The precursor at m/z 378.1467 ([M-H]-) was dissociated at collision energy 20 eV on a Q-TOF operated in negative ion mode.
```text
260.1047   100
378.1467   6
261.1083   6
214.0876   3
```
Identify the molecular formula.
C21H21N3O4
Report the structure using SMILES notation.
Cn1c(=O)oc2cc(NC(=O)C3CCCN3C(=O)Cc3ccccc3)ccc21
